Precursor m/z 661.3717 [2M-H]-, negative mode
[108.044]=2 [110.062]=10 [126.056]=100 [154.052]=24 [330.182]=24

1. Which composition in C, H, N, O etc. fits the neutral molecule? C18H25N3O3
2. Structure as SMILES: C1CN(C(=O)CN2CCCC2C(=O)O)CCN1c1cccc(C)c1
3. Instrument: Bruker timsTOF Pro 2
4. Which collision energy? 60 eV
5. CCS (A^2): 253.3
